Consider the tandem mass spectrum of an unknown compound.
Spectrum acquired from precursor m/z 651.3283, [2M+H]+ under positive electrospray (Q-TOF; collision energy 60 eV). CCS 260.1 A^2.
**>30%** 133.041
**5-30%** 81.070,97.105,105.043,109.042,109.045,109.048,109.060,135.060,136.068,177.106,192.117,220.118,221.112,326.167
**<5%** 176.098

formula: C19H20FN3O
smiles: Cn1cc(C#N)cc1C(=O)N1CCC(Cc2ccc(F)cc2)CC1
